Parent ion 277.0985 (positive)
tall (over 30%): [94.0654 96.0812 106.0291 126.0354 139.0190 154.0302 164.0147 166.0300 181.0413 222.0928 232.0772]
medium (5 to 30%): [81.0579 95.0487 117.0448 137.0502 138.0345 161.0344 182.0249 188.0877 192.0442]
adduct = [M+H]+
neutral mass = 276.0910
formula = C14H13FN2O3
precursor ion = C14H14FN2O3+
fragments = 222.0928 C12H13FNO2+, 166.0300 C8H5FNO2+, 154.0302 C7H5FNO2+
name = 4-(1-cyanocyclopentaneamido)-3-fluorobenzoic acid
smiles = C(=O)(O)c1ccc(NC(=O)C2(C#N)CCCC2)c(F)c1
instrument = Bruker timsTOF Pro 2
collision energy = 40 eV
ccs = 165.4
